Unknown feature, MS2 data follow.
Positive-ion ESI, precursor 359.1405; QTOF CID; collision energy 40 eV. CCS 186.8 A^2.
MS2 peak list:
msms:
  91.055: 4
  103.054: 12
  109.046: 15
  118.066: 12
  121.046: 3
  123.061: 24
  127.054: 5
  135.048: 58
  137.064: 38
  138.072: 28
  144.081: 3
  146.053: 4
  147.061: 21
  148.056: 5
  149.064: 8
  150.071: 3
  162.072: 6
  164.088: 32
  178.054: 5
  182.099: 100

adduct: [M+H]+
formula: C19H19FN2O4
smiles: O=C(O)c1cccc(CNC(=O)N2CCOC(c3ccc(F)cc3)C2)c1
name: 3-({[2-(4-fluorophenyl)morpholine-4-carbonyl]amino}methyl)benzoic acid
